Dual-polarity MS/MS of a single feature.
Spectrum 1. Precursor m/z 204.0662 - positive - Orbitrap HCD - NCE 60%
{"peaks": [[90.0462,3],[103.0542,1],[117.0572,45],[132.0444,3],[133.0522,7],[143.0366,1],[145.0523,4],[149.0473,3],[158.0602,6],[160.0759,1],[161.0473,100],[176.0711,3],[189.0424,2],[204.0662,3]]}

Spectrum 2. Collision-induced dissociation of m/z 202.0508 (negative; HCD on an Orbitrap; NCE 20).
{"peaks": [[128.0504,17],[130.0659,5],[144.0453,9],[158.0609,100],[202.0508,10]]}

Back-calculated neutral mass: 203.0589 from 204.0662 as [M+H]+, 203.0581 from 202.0508 as [M-H]-.
1. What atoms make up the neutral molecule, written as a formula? C11H9NO3
2. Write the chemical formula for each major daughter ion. from the [M-H]- precursor, 158.0609 C10H8NO-, 144.0453 C9H6NO-, 130.0659 C9H8N-, 128.0504 C9H6N-
3. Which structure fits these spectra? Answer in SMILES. COc1ccc2nccc(C(=O)O)c2c1
4. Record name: Quininic acid
